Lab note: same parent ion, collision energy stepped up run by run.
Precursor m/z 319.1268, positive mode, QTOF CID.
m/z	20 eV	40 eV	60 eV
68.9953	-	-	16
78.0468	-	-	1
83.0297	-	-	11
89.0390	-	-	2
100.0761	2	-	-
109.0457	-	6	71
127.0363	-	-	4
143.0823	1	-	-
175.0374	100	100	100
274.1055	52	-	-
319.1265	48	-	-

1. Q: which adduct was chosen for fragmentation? [M+H]+
2. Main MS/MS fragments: 274.1055 C13H15F3NO2+, 175.0374 C8H6F3O+, 68.9953 CF3+
3. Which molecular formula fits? C14H17F3N2O3
4. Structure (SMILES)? CC1OCCN(Cc2ccc(OC(F)(F)F)cc2)C1C(N)=O
